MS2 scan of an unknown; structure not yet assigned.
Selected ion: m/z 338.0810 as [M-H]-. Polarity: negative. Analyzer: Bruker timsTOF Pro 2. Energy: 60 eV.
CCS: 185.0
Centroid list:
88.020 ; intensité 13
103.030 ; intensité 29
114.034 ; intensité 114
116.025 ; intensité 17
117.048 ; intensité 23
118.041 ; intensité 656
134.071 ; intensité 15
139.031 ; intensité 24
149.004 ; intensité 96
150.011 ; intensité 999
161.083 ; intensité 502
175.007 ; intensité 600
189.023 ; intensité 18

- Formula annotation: C17H14ClN5O
- Which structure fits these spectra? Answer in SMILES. N#Cc1cccnc1NCCNC(=O)c1c[nH]c2cc(Cl)ccc12
